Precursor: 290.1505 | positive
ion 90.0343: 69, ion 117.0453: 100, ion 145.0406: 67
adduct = [M+H]+
neutral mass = 289.1426
candidate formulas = C12H20FN3O4 (-1.9 ppm), C15H19N3O3 (+2.0 ppm), C13H16FN7 (-6.6 ppm), C15H22ClF2N (+8.1 ppm); 19 CHNOPSFCl formulas within 10 ppm
formula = C15H19N3O3
fragments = 145.0406 C8H5N2O+, 117.0453 C7H5N2+
smiles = CC(C)(C)CN(CC(=O)O)C(=O)c1cn2ccccc2n1
instrument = Bruker timsTOF Pro 2
collision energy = 60 eV
ccs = 168.8
